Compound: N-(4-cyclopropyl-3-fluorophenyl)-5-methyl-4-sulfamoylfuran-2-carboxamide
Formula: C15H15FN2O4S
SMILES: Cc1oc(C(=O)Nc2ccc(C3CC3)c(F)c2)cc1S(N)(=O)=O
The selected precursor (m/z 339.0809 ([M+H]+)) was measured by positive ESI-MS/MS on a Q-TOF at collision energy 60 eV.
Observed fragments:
strong (>30%): 79.019 123.009 128.964 [C4HO3S+] 188.002 [C6H6NO4S+]
medium (5-30%): 103.058 132.056 136.055 [C8H7FN+] 170.976 [C6H3O4S+]
CCS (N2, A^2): 184.4
